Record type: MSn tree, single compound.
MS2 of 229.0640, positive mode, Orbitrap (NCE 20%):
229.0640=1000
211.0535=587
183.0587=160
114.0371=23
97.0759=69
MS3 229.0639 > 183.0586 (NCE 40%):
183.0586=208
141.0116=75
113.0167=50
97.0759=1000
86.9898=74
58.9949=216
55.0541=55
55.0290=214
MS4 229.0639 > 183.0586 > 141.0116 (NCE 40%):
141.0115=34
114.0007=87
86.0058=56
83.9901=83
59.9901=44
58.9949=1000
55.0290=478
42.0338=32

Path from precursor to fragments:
C9H13N2O3S+ -(CH2O2)-> C8H11N2OS+ -(C3H6)-> C5H5N2OS+
In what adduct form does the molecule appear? [M+H]+. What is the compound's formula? C9H12N2O3S. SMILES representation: O=C(O)CC1SC(N2CCCC2)=NC1=O.
